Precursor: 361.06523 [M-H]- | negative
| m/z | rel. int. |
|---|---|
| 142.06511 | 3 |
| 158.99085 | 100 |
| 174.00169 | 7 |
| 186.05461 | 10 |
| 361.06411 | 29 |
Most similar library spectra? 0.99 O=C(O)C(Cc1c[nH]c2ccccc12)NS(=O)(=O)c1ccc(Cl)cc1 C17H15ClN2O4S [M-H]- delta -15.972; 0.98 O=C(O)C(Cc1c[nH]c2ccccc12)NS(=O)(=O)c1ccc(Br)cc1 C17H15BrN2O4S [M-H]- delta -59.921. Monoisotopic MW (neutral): 362.0737. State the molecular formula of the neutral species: C17H15FN2O4S. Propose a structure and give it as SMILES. O=C(O)C(Cc1c[nH]c2ccccc12)NS(=O)(=O)c1ccc(F)cc1. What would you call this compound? L-Tryptophan, N-((4-fluorophenyl)sulfonyl)-. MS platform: Orbitrap ID-X. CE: NCE 20%.
